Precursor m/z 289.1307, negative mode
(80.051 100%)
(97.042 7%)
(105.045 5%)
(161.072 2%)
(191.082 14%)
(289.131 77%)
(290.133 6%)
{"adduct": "[M-H]-", "formula": "C14H18N4O3", "groups": "amide, pyrazole", "smiles": "Cc1c[nH]cc1C(=O)NC1COCC1Oc1cnn(C)c1", "instrument": "Bruker timsTOF Pro 2", "collision_energy": "20/40/60 eV combined", "ccs": "164.7"}
